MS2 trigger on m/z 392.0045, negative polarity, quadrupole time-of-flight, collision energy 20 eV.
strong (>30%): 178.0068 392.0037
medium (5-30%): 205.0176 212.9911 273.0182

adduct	[M-H]-
neutral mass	393.0121
formula	C15H12ClN5O2S2
precursor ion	C15H11ClN5O2S2-
fragments	205.0176 C10H6ClN2O-
groups	amide; thioether; benzene ring; aryl chloride
smiles	CCSc1nnc(NC(=O)c2nn(-c3cccc(Cl)c3)ccc2=O)s1
